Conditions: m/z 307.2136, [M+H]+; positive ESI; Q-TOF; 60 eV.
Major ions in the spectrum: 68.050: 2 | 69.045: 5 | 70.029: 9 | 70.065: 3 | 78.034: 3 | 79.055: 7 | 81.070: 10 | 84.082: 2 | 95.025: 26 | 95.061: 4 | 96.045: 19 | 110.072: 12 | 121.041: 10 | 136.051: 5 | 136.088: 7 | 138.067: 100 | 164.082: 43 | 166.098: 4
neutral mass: 306.2056
fragments: 164.082 C8H10N3O+; 138.067 C6H8N3O+; 95.025 C4H3N2O+
formula: C16H26N4O2
rdbe: 6
groups: tertiary amine; aniline nitrogen; piperazine; pyrimidine
name: 4-ethoxy-2-{4-[2-(oxolan-2-yl)ethyl]piperazin-1-yl}pyrimidine
smiles: CCOc1ccnc(N2CCN(CCC3CCCO3)CC2)n1
